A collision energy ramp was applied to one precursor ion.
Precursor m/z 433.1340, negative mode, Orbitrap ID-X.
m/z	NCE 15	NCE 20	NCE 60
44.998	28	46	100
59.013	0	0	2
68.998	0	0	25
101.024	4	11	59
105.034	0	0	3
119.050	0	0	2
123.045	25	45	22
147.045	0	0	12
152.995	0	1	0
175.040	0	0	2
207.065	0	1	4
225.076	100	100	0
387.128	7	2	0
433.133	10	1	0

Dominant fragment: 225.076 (C11H13O5-) at low energy, 44.998 (CHO2-) at high energy.
adduct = [M+HCOO]-
fragments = 225.076 C11H13O5-, 147.045 C9H7O2-, 123.045 C7H7O2-, 101.024 C4H5O3-, 68.998 C3HO2-, 44.998 CHO2-
formula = C17H24O10
class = Lipids and lipid-like molecules > Prenol lipids > Terpene glycosides
np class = Terpenoids; Monoterpenoids
smiles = COC(=O)C1=COC(OC2OC(CO)C(O)C(O)C2O)C2C(CO)=CCC12
name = Geniposide
reported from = Gardenia jasminoides, Rehmannia glutinosa, Lippia alba and others
